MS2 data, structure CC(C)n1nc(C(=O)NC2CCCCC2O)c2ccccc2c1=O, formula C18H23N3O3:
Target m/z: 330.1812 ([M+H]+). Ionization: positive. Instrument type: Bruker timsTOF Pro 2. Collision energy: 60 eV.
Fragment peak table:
75.024;2
79.055;3 <C6H7+>
81.071;4 <C6H9+>
89.039;5
90.034;90 <C6H4N+>
102.034;42
117.045;57 <C7H5N2+>
130.031;62 <C8H4NO+>
145.040;100 <C8H5N2O+>
172.051;4 <C9H6N3O+>
173.035;7 <C9H5N2O2+>
CCS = 179.3
